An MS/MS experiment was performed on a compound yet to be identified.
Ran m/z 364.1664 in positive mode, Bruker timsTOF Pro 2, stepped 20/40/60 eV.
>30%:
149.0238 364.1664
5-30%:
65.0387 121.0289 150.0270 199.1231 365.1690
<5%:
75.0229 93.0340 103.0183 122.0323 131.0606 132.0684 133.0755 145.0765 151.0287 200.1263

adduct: [M+H]+
neutral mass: 363.1583
fragments: 149.0238 C8H5O3+; 121.0289 C7H5O2+; 65.0387 C5H5+
formula: C21H21N3O3
rdbe: 13
groups: carboxylic acid; amide; benzene ring; piperidine; imidazole
smiles: O=C(O)c1ccc(C(=O)N2CCC(Cc3nc4ccccc4[nH]3)CC2)cc1
